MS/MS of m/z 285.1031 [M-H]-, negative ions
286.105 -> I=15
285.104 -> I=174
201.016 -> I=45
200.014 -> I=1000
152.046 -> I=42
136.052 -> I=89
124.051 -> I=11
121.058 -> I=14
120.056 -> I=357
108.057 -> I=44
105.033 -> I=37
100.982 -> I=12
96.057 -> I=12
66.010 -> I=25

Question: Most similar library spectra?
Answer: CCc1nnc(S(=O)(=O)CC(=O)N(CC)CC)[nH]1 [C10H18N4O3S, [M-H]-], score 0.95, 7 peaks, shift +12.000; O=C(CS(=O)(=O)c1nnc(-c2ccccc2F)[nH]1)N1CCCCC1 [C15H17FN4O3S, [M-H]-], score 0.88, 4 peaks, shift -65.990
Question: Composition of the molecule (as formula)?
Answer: C11H18N4O3S
Question: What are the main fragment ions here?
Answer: 200.014 C6H6N3O3S-
Question: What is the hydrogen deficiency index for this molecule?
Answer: 5
Question: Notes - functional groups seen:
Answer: amide, sulfone, piperidine
Question: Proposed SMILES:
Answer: CCc1nnc(S(=O)(=O)CC(=O)N2CCCCC2)[nH]1
Question: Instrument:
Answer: Bruker timsTOF Pro 2
Question: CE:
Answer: stepped 20/40/60 eV
Question: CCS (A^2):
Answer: 163.9
